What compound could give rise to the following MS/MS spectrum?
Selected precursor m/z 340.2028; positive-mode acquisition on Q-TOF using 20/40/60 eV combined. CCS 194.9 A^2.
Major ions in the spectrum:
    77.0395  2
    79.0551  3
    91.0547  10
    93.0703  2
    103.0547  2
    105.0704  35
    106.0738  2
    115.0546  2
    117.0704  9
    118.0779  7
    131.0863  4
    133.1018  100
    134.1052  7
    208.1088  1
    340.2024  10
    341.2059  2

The [M+H]+ assignment implies a neutral mass of 340.2028 - 1.0073 = 339.1955 Da.
Tolerance 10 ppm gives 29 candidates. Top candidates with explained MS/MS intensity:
C13H25N9S +0.5 ppm, 93%
C17H26FN3O3 -0.9 ppm, 98%
C20H25N3O2 +2.5 ppm, 98%
C17H29N3O2S -7.4 ppm, 98%
Result: C20H25N3O2 (+2.5 ppm, RDBE 10). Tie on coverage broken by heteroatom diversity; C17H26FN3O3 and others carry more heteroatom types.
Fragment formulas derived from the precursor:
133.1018 C10H13+, loss of C10H13N3O2
131.0863 C10H11+, loss of C10H15N3O2
118.0779 C9H10+, loss of C11H16N3O2
117.0704 C9H9+, loss of C11H17N3O2
105.0704 C8H9+, loss of C12H17N3O2
91.0547 C7H7+, loss of C13H19N3O2; benzyl/tropylium
Substructure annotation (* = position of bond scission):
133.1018 *Cc1ccc(C(C)C)cc1
131.0863 *Cc1ccc(C(C)C)cc1
118.0779 *c1ccc(C(C)C)cc1
117.0704 *c1ccc(C(C)C)cc1
The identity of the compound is CC(C)c1ccc(CN2CCN(C(=O)c3cc[nH]c(=O)c3)CC2)cc1, formula C20H25N3O2.
